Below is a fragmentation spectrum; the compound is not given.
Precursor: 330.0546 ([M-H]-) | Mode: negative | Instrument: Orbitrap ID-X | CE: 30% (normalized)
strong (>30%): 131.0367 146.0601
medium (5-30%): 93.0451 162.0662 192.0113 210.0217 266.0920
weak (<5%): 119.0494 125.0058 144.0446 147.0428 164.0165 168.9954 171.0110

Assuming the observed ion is [M-H]-, M is 330.0546 + 1.0073 = 331.0619 Da.
Filtering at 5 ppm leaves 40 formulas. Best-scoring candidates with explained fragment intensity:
C10H14ClN7O2S +0.2 ppm, 93%
C9H14N7O3PS +0.7 ppm, 94%
C10H13F4N3O3S +1.5 ppm, 89%
C13H15F2N3OS2 -1.8 ppm, 90%
C15H13N3O4S -2.4 ppm, 100%
Note: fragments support C15H13N3O4S best. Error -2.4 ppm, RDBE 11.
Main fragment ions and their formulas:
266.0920 C15H12N3O2-, loss of sulfur dioxide (O2S)
210.0217 C9H8NO3S-, loss of C6H4N2O
192.0113 C9H6NO2S-, loss of C6H6N2O2
162.0662 C8H8N3O-, loss of C7H4O3S
146.0601 C9H8NO-, loss of C6H4N2O3S
131.0367 C8H5NO-, loss of C7H7N2O3S
93.0451 C5H5N2-, loss of C10H7NO4S
Assign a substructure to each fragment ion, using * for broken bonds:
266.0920 *c1ccccc1C(O)=C(C(=O)Nc1ccccn1)N(*)C
210.0217 *C1=C(O)c2ccccc2S(=O)(=O)N1C
192.0113 *C1=C(*)N(C)S(=O)(=O)c2ccccc21
93.0451 *Nc1ccccn1
What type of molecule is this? Organoheterocyclic compounds > Benzothiazines
Assigned: piroxicam / C15H13N3O4S / CN1C(C(=O)Nc2ccccn2)=C(O)c2ccccc2S1(=O)=O
